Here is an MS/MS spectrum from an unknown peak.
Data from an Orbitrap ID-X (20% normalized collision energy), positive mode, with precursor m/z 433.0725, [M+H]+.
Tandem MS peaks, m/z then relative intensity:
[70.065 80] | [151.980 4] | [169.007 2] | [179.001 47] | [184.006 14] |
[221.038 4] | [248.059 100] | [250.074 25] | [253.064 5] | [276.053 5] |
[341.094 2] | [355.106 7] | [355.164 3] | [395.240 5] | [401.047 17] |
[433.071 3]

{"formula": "C19H17ClN4O4S", "smiles": "COC(=O)c1sccc1NC(=O)N1CCCC1c1nc(-c2cccc(Cl)c2)no1", "name": "METHYL 3-({2-[3-(3-CHLOROPHENYL)-1,2,4-OXADIAZOL-5-YL]PYRROLIDINE-1-CARBONYL}AMINO)THIOPHENE-2-CARBOXYLATE"}
